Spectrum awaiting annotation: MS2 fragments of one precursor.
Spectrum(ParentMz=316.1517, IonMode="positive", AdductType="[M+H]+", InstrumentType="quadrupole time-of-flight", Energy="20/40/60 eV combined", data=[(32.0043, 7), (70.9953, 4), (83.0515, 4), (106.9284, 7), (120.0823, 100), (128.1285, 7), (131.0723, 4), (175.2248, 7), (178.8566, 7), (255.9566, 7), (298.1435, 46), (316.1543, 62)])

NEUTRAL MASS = 315.1446
PRECURSOR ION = C16H21F3NO2+
FRAGMENTS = 298.1435 C16H19F3NO+, 131.0723 C9H9N+, 32.0043 CHF+
NEUTRAL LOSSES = H2O (water) to 298.1435
FORMULA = C16H20F3NO2
RDBE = 6
GROUPS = amide, alcohol, benzene ring, trifluoromethyl
SMILES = O=C(Nc1ccc(CCO)cc1)C1CCCCC1C(F)(F)F
NAME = N-[4-(2-hydroxyethyl)phenyl]-2-(trifluoromethyl)cyclohexane-1-carboxamide
